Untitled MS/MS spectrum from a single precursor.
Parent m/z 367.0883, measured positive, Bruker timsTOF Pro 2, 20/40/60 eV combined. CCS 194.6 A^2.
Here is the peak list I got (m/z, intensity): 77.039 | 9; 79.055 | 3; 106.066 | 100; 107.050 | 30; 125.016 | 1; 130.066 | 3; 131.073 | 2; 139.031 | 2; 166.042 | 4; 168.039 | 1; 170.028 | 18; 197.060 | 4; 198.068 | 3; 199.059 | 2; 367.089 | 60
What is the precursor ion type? [M+H]+. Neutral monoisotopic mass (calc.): 366.0805. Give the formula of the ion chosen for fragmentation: C17H20ClN2O3S+. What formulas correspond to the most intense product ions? 170.028 C7H8NO2S+; 166.042 C9H9ClN+; 107.050 C7H7O+; 106.066 C7H8N+; 77.039 C6H5+. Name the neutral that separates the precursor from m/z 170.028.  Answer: C10H12ClNO. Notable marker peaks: 77.039 = phenyl. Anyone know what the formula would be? C17H19ClN2O3S. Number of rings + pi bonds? 9. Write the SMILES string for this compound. NS(=O)(=O)c1ccc(CN2CCOC(c3ccc(Cl)cc3)C2)cc1.
